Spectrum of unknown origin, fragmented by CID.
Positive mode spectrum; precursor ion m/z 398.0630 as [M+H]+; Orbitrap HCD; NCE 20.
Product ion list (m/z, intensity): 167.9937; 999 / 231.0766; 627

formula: C19H15N3O3S2
smiles: COc1cc(C=C(C#N)C(N)=O)cc(CSc2nc3ccccc3s2)c1O
name: Tyrphostin AG 825
